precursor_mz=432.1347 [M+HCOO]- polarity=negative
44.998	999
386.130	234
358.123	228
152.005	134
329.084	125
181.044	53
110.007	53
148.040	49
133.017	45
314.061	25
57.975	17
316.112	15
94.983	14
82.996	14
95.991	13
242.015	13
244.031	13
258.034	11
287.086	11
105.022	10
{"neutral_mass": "387.1365", "formula": "C18H21N5O3S", "neutral_losses": "CH2O2 (formic acid from the adduct) to 386.130", "rdbe": "11", "smiles": "CCNC(=O)Cn1cc(-c2csc(-c3ccc(OCC)c(OC)c3)n2)nn1", "instrument": "Orbitrap ID-X, MSn scans merged into one pseudo-MS2", "collision_energy": "stepped or merged NCE 15/20/40/60"}
